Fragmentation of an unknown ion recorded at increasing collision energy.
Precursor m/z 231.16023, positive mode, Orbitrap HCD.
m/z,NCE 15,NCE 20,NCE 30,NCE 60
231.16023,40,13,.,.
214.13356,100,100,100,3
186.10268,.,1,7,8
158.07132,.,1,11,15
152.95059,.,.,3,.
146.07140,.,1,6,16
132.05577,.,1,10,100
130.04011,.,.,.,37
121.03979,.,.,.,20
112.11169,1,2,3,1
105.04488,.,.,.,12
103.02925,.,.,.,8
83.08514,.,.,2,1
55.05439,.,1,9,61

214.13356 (C13H16N3+) rules the low-energy spectrum, and 132.05577 (C7H6N3+) rules the high-energy one.
Question: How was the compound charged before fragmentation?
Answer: [M+H]+
Question: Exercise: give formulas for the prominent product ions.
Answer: 214.13356 C13H16N3+, 158.07132 C9H8N3+, 146.07140 C8H8N3+, 132.05577 C7H6N3+, 130.04011 C7H4N3+, 105.04488 C6H5N2+, 55.05439 C4H7+
Question: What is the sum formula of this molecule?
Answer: C13H18N4
Question: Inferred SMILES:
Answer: NCCC1CCN(c2ccc(C#N)nc2)CC1
